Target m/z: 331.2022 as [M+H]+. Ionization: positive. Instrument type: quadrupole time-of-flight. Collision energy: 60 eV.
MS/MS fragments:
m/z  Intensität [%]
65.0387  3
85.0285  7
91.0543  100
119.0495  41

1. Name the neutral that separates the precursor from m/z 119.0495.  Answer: C11H20N2O2
2. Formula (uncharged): C19H26N2O3
3. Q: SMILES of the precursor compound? CCOC1CC1C(=O)N1CCC(NC(=O)c2ccccc2C)CC1
